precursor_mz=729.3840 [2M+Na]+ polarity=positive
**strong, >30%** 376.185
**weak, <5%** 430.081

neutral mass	353.1964
formula	C18H23N7O
instrument	Bruker timsTOF Pro 2
collision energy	20 eV
ccs	248.8
